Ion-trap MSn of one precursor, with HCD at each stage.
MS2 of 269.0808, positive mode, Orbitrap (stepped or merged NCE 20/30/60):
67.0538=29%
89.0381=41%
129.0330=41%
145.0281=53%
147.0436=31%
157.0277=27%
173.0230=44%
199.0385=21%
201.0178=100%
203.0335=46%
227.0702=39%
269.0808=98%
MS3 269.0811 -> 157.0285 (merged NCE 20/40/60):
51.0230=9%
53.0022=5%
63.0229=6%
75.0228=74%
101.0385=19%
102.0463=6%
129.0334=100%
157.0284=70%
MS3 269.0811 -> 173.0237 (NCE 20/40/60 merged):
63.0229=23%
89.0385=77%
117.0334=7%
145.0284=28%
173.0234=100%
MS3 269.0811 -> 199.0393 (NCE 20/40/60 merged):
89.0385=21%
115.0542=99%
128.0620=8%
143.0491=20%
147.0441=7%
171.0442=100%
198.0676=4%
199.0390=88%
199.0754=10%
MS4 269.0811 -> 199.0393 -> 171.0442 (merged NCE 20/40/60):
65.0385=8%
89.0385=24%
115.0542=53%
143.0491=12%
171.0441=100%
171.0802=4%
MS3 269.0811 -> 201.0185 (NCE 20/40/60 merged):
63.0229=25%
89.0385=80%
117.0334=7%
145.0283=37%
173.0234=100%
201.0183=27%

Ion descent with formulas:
C16H13O4+ -(C6H8O2)-> C10H5O2+
C16H13O4+ -(C6H8O)-> C10H5O3+
C16H13O4+ -(C4H6O)-> C12H7O3+ -(CO)-> C11H7O2+
C16H13O4+ -(C5H8)-> C11H5O4+
Precursor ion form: [M+H-2H2O]+
Formula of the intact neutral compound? C16H16O6
Is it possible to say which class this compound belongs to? Phenylpropanoids and polyketides > Coumarins and derivatives > Furanocoumarins
Natural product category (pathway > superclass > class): Shikimates and Phenylpropanoids / Coumarins
What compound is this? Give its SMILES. CC(C)(O)C(O)COc1c2occc2cc2ccc(=O)oc12
Any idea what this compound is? Heraclenol
